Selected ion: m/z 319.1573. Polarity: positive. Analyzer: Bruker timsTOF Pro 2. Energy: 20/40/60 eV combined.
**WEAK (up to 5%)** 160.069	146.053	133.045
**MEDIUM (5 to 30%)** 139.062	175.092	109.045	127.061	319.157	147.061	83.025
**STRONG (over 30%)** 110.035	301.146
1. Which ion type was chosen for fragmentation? [M+H]+
2. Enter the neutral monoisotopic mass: 318.1492
3. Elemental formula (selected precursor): C16H20FN4O2+
4. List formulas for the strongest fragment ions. 301.146 C16H18FN4O+, 139.062 C5H7N4O+, 110.035 C4H4N3O+
5. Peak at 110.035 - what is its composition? C4H4N3O+
6. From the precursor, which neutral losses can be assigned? H2O (water) to 301.146
7. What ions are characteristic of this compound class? 109.045 = fluorobenzyl
8. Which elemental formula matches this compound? C16H19FN4O2
9. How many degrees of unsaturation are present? 9
10. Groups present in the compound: amide; alcohol; benzene ring; piperidine; aryl fluoride
11. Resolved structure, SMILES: Cn1cnc(C(=O)N2CCC(O)(Cc3cccc(F)c3)CC2)n1
12. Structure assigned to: 4-[(3-fluorophenyl)methyl]-1-(1-methyl-1H-1,2,4-triazole-3-carbonyl)piperidin-4-ol
